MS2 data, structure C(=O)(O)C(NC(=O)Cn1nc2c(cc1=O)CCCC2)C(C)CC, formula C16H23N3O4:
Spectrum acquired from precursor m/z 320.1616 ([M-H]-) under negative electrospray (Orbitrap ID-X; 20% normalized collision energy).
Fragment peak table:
130.086 0.30
139.087 0.03
141.102 0.08
149.071 0.05
156.065 0.09
191.081 0.04
320.160 1.00
